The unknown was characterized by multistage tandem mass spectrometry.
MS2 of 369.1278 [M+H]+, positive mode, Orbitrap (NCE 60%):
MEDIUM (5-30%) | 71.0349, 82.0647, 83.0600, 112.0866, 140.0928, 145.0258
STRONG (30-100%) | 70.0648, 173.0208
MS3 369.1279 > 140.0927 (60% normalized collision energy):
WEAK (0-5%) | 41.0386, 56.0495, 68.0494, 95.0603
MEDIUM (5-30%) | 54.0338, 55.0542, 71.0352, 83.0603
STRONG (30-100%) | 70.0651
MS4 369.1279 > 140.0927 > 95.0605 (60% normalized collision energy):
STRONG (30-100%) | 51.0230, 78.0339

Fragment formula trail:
C15H16F3N6O2+ -(C10H6F3NO2)-> C5H10N5+ -(H3N3)-> C5H7N2+
State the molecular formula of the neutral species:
C15H15F3N6O2
Q: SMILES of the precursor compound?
O=C(NCC(=O)N1CCCC1c1nn[nH]n1)c1ccc(C(F)(F)F)cc1
